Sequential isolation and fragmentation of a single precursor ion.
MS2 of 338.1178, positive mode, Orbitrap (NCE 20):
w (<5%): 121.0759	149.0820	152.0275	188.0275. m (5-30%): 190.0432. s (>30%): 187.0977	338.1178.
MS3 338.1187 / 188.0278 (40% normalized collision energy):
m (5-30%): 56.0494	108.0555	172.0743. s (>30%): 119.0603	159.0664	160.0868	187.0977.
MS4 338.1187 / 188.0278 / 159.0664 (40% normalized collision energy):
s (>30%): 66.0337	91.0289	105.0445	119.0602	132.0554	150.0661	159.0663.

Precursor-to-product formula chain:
C16H16N7S+, minus C7H10N4 gives C9H6N3S+
1. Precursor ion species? [M+H]+
2. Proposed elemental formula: C16H15N7S
3. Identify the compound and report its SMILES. Cc1cc(NC2CN(c3ncnc4ccsc34)C2)n2nccc2n1
4. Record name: N-{5-methylpyrazolo[1,5-a]pyrimidin-7-yl}-1-{thieno[3,2-d]pyrimidin-4-yl}azetidin-3-amine
